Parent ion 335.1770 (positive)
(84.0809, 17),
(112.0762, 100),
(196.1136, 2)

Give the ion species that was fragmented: [M+H]+. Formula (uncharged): C18H23FN2O3. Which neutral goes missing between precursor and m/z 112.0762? C12H14FNO2. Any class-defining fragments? 84.0809 = tetrahydropyridinium (piperidine type). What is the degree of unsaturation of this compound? 8. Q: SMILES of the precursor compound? CC1C(c2cccc(F)c2)OCCN1C(=O)C1CCCC(=O)N1C. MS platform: Bruker timsTOF Pro 2. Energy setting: 40 eV. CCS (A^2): 175.7.
